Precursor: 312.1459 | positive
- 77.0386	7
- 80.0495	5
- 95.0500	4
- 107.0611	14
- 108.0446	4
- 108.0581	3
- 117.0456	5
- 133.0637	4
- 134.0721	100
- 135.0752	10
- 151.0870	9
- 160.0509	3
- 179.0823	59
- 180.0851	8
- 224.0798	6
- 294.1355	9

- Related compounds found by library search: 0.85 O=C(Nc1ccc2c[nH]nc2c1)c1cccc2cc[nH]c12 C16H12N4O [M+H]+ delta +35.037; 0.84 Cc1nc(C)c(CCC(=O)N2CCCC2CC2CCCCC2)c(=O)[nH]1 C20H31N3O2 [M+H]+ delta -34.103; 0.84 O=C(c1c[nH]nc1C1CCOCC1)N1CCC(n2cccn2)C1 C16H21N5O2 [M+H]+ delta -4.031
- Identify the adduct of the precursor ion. [M+H]+
- Formula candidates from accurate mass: C16H17N5O2 (+1.3 ppm), C13H18FN5O3 (-2.4 ppm), C13H21ClF3N3 (+3.3 ppm); 28 CHNOPSFCl formulas within 10 ppm
- Proposed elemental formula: C16H17N5O2
- Identify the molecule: 5,6-diethyl-N-(1H-indazol-5-yl)-3-oxo-2,3-dihydropyridazine-4-carboxamide
- Write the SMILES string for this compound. CCc1n[nH]c(=O)c(C(=O)Nc2ccc3[nH]ncc3c2)c1CC
- MS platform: Bruker timsTOF Pro 2
- CE: 40 eV
- CCS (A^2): 184.1
